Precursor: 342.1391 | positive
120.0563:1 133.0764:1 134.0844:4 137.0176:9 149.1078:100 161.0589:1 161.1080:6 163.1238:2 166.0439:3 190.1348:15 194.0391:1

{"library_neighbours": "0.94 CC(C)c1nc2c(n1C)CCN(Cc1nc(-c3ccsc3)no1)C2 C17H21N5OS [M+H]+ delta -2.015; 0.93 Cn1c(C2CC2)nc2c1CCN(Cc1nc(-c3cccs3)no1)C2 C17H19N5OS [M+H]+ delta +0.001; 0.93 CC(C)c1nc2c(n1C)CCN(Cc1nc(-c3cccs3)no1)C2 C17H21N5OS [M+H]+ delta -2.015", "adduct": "[M+H]+", "formula": "C17H19N5OS", "fragments": "190.1348 C11H16N3+, 149.1078 C9H13N2+, 137.0176 C6H5N2S+", "smiles": "Cn1c(C2CC2)nc2c1CCN(Cc1nc(-c3ccsc3)no1)C2", "instrument": "Bruker timsTOF Pro 2", "collision_energy": "40 eV", "ccs": "168.9"}
